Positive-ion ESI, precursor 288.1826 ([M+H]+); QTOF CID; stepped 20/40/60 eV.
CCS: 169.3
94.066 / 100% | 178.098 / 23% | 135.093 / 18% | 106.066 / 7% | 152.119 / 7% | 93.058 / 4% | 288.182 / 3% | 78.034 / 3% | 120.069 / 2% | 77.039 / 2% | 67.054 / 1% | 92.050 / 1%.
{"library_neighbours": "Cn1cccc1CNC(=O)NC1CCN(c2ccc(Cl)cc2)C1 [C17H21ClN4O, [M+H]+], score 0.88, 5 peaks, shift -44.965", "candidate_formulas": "C7H23ClFN9 (+1.5 ppm), C15H21N5O (+2.5 ppm), C13H26N3O2P (-3.3 ppm), C14H25NO5 (+7.1 ppm); 10 CHNOPSFCl formulas within 10 ppm", "formula": "C15H21N5O", "fragments": "178.098 C9H12N3O+, 135.093 C8H11N2+, 94.066 C6H8N+", "smiles": "CN(C)c1cccc(CNC(=O)NCc2ccn(C)c2)n1"}
